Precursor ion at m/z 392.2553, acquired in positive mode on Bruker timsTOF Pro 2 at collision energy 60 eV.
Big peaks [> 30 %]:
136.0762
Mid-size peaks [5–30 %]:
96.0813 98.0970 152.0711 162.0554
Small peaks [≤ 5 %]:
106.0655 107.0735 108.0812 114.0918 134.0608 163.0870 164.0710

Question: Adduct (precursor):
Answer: [M+H]+
Question: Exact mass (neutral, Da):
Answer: 391.2471
Question: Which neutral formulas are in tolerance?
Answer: C14H33N9O2S (+0.6 ppm), C21H33N3O4 (+2.3 ppm), C20H36F2NO2P (+7.3 ppm), C18H34F5NO2 (-7.5 ppm), C18H35ClFN5O (-8.7 ppm); 34 CHNOPSFCl formulas within 10 ppm
Question: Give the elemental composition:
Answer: C21H33N3O4
Question: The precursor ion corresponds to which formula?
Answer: C21H34N3O4+
Question: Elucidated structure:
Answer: Cc1cn(C)c(CC(=O)N2CCCC(C)(O)C2)c1C(=O)N1CCCC(C)(O)C1
